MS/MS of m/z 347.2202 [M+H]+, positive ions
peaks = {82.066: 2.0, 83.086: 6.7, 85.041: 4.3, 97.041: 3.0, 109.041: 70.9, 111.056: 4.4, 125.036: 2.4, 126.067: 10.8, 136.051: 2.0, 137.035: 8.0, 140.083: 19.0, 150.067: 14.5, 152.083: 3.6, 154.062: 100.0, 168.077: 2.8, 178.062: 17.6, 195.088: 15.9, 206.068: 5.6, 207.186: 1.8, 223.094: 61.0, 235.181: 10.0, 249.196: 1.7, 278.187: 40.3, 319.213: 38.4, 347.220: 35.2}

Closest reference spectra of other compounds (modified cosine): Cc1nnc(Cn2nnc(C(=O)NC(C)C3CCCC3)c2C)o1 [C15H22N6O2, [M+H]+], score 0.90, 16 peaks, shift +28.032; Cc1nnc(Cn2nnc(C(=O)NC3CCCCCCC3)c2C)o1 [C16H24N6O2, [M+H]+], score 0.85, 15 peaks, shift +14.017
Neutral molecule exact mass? 346.2117
Molecular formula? C17H26N6O2
Identify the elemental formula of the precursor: C17H27N6O2+
Assigned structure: Cc1nnc(Cn2nnc(C(=O)NCC3(CC(C)C)CCC3)c2C)o1
MS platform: Bruker timsTOF Pro 2
Collision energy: 20 eV
